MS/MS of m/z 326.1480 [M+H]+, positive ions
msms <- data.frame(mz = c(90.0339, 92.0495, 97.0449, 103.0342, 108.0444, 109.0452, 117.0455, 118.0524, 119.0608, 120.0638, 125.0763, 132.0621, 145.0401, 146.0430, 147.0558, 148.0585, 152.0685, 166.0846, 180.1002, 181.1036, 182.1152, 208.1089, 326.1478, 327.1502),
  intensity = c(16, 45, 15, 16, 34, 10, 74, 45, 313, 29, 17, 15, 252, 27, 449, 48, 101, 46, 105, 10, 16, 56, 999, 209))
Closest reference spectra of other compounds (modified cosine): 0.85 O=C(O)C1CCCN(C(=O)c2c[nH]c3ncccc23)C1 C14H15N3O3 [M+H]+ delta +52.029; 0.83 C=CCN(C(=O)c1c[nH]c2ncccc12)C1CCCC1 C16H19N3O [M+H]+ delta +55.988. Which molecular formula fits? C16H18F3N3O. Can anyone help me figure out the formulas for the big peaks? 180.1002 C8H13F3N+; 152.0685 C6H9F3N+; 147.0558 C8H7N2O+; 145.0401 C8H5N2O+; 119.0608 C7H7N2+. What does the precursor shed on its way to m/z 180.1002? C8H6N2O. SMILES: CC1(C)CN(C(=O)c2c[nH]c3ncccc23)CCC1C(F)(F)F. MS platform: Bruker timsTOF Pro 2. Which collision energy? stepped 20/40/60 eV. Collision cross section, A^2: 176.5.
